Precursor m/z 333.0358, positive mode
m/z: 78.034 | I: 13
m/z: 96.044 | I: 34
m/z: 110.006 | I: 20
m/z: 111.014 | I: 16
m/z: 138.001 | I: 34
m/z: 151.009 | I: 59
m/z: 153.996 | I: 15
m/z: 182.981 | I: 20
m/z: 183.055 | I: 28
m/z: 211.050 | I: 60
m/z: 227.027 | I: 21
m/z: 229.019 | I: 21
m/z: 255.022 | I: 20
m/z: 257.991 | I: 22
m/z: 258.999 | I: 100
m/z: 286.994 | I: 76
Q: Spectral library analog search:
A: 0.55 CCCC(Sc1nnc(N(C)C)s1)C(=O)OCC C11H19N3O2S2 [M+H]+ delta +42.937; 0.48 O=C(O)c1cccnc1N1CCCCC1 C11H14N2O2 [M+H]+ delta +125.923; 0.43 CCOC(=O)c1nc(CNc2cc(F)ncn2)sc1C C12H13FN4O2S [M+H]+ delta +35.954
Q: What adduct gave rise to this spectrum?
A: [M+H]+
Q: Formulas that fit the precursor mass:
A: C12H8ClF3N4O2 (-0.8 ppm), C15H12N2O3S2 (-1.2 ppm), C8H14Cl2N4O6 (-1.6 ppm), C7H9Cl2F3N8 (+1.8 ppm), C14H12Cl2F2N2O (-2.9 ppm); 59 CHNOPSFCl formulas within 5 ppm
Q: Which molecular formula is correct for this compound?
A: C15H12N2O3S2
Q: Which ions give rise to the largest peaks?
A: 286.994 C13H7N2O2S2+; 258.999 C12H7N2OS2+; 257.991 C12H6N2OS2+; 182.981 C7H5NOS2+; 151.009 C7H5NOS+; 138.001 C6H4NOS+; 110.006 C5H4NS+; 96.044 C5H6NO+
Q: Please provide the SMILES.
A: s1c(Sc2ncccc2C(=O)O)nc2ccc(OCC)cc12
Q: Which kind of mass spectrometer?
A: Orbitrap ID-X
Q: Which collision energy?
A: 60% (normalized)
